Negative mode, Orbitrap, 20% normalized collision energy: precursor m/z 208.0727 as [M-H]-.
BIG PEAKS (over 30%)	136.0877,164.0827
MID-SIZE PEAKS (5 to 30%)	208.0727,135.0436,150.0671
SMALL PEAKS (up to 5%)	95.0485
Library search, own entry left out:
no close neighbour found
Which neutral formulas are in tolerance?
C9H11N3O3 (-0.3 ppm), C7H13F2N3S (+0.7 ppm)
So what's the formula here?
C9H11N3O3
Annotate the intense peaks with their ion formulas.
164.0827 C8H10N3O-; 150.0671 C7H8N3O-; 136.0877 C7H10N3-; 135.0436 C6H5N3O-
Give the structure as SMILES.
Cc1cc2n(n1)CCC(=O)N2CC(=O)O
